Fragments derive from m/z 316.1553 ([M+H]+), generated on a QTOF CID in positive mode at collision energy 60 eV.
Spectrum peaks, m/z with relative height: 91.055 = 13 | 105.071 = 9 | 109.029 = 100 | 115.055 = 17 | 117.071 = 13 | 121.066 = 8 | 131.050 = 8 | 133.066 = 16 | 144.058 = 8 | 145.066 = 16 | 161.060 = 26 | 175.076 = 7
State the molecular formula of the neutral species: C18H21NO4. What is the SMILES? COc1cc(CC2CN(C(=O)c3occc3C)C2)cc(OC)c1. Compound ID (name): 3-[(3,5-dimethoxyphenyl)methyl]-1-(3-methylfuran-2-carbonyl)azetidine.
